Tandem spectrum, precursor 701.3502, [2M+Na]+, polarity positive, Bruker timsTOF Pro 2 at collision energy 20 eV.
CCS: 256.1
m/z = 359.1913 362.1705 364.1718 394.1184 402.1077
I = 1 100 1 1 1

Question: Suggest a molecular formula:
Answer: C17H21N7O
Question: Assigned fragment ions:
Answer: 362.1705 C17H21N7NaO+
